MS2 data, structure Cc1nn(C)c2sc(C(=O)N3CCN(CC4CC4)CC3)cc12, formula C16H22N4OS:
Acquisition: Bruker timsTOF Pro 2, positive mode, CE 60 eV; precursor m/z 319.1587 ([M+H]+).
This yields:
(66.034, 4) [C4H4N+] (68.980, 8) (110.006, 100) (151.033, 8) [C7H7N2S+] (179.028, 72) [C8H7N2OS+]
